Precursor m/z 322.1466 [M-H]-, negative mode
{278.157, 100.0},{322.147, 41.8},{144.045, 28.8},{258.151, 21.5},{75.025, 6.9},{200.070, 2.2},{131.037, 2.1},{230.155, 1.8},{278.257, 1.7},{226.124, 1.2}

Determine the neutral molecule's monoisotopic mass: 323.1533. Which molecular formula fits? C17H22FNO4. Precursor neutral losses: CO2 (carbon dioxide) to 278.157. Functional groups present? carboxylic acid, amide, methoxy, benzene ring, pyrrolidine, aryl fluoride. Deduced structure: CCCC1(COC)CCCN1C(=O)c1ccc(C(=O)O)cc1F. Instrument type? Bruker timsTOF Pro 2. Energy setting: stepped 20/40/60 eV. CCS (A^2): 185.3.
